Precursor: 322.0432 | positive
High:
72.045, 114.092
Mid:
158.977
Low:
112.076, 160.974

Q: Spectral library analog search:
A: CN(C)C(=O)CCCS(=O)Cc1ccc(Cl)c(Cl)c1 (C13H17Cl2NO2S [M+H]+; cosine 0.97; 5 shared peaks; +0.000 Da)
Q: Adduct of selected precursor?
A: [M+H]+
Q: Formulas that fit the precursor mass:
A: C13H17Cl2NO2S (+0.7 ppm), C15H10F2NO3P (-2.2 ppm), C10H15Cl2F2NO4 (+4.1 ppm), C14H9ClF5N (+4.8 ppm), C10H10F3N5S2 (+9.2 ppm); 85 CHNOPSFCl formulas within 10 ppm
Q: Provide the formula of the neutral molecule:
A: C13H17Cl2NO2S
Q: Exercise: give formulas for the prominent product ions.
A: 158.977 C7H5Cl2+; 114.092 C6H12NO+; 72.045 C3H6NO+
Q: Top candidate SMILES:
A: c1(Cl)ccc(Cl)c(CS(=O)CCCC(=O)N(C)C)c1
Q: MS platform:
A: Bruker timsTOF Pro 2
Q: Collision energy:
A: stepped 20/40/60 eV
Q: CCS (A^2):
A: 167.0
